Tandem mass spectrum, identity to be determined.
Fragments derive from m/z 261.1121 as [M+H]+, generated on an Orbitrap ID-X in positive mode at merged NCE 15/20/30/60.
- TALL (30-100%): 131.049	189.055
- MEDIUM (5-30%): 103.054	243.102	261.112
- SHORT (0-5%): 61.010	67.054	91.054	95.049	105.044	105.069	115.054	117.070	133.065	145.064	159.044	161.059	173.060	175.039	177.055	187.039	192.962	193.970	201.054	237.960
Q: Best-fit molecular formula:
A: C15H16O4
Q: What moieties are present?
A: ketone, methoxy, benzene ring
Q: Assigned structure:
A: CC(C)C(=O)Cc1c(OC)ccc2ccc(=O)oc12
Q: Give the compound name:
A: Isomeranzin
Q: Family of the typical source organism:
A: Rutaceae
